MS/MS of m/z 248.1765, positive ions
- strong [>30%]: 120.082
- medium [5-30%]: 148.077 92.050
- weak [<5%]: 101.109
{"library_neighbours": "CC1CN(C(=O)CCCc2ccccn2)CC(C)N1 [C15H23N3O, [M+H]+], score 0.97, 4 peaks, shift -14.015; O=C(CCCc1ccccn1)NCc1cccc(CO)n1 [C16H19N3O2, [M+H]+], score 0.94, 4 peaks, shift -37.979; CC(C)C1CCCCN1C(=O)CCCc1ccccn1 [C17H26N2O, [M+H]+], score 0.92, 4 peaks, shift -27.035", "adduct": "[M+H]+", "neutral_mass": "247.1685", "formula": "C14H21N3O", "smiles": "CC1CN(C(=O)CCCc2ccccn2)CCN1", "instrument": "Bruker timsTOF Pro 2", "collision_energy": "40 eV", "ccs": "157.2"}
